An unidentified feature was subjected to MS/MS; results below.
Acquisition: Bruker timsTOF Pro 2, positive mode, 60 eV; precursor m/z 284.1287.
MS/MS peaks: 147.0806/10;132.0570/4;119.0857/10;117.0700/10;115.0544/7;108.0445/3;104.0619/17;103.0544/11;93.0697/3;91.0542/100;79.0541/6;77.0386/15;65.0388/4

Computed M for [M+H]+: 284.1287 - 1.0073 = 283.1214
Tolerance 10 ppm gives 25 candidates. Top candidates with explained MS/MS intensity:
C10H17N7OS -0.4 ppm, 100%
C14H18FNO4 -2.0 ppm, 100%
C17H17NO3 +2.0 ppm, 100%
C12H18ClN5O +5.1 ppm, 100%
C11H18N5O2P +5.7 ppm, 100%
Tied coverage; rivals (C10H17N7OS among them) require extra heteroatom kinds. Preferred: C17H17NO3, +2.0 ppm, RDBE 10.
With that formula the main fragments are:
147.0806 C10H11O+, loss of C7H7NO2
119.0857 C9H11+, loss of C8H7NO3
117.0700 C9H9+, loss of C8H9NO3
115.0544 C9H7+, loss of C8H11NO3
104.0619 C8H8+, loss of C9H10NO3
103.0544 C8H7+, loss of C9H11NO3
91.0542 C7H7+, loss of C10H11NO3; benzyl/tropylium
79.0541 C6H7+, loss of C11H11NO3
77.0386 C6H5+, loss of C11H13NO3; phenyl
Interpreted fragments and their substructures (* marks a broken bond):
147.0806 *C(=O)c1ccc(C(C)C)cc1
119.0857 *c1ccc(C(C)C)cc1
117.0700 *c1ccc(C(C)C)cc1
Confirmed: CC(C)c1ccc(C(=O)Nc2ccc(C(=O)O)cc2)cc1 (C17H17NO3).
